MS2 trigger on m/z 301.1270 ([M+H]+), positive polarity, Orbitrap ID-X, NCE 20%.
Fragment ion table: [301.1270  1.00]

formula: C13H15F3N4O
precursor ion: C13H16F3N4O+
groups: amide; pyridine; pyrazole; trifluoromethyl
smiles: CC(C)(C)C(NC(=O)c1ccnc2[nH]ncc12)C(F)(F)F
